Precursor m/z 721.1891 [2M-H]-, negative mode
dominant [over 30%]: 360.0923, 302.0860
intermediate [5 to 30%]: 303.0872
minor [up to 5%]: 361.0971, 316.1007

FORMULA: C18H19NO5S
FRAGMENTS: 360.0923 C18H18NO5S-, 302.0860 C16H16NO3S-
SMILES: CC1(CNC(=O)c2ccc(OCC(=O)O)cc2)OCCc2sccc21
INSTRUMENT: Bruker timsTOF Pro 2
COLLISION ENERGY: 40 eV
CCS: 255.8
